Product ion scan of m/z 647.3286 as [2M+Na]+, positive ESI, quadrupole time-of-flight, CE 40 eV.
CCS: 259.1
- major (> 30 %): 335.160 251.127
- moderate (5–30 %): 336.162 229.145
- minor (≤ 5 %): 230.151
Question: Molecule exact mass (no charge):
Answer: 312.1699
Question: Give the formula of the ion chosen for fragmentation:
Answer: C32H40N12NaO2+
Question: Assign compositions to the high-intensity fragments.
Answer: 335.160 C16H20N6NaO+; 251.127 C13H16N4Na+; 229.145 C13H17N4+
Question: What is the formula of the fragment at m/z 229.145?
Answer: C13H17N4+
Question: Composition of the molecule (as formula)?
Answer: C16H20N6O
Question: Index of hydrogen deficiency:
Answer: 10
Question: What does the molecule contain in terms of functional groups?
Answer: tertiary amine, nitrile, pyridine, piperazine
Question: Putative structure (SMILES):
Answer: Cc1cc(C)c(C#N)c(N2CCN(C)C(c3nc(C)no3)C2)n1
Question: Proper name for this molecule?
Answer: 4,6-dimethyl-2-[4-methyl-3-(3-methyl-1,2,4-oxadiazol-5-yl)piperazin-1-yl]pyridine-3-carbonitrile
